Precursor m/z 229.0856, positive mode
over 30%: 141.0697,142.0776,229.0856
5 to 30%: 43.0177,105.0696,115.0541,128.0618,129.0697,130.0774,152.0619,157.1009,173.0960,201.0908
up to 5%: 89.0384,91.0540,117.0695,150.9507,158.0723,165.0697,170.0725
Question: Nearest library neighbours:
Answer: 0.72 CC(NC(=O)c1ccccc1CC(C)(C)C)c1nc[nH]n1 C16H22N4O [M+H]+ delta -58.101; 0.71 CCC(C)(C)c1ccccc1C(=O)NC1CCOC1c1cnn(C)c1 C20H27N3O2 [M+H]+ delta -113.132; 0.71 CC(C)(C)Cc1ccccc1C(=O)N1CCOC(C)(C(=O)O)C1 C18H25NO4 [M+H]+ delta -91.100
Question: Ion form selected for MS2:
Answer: [M+H]+
Question: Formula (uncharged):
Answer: C14H12O3
Question: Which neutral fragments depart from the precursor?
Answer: CO (carbon monoxide) to 201.0908
Question: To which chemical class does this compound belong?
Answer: Furanocoumarins
Question: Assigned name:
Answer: trioxsalen
Question: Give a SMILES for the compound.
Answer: Cc1cc2cc3c(C)cc(=O)oc3c(C)c2o1
Question: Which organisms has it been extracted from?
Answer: Apium graveolens
Question: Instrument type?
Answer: Orbitrap ID-X, MSn scans merged into one pseudo-MS2
Question: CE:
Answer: NCE 20/30/40/60 merged
